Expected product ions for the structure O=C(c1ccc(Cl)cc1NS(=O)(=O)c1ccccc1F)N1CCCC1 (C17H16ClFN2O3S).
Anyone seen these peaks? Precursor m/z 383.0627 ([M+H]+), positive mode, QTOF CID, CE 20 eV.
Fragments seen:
# m/z,relative abundance
383.0628,100
311.9896,76
72.0807,43
224.0710,7
CCS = 178.1
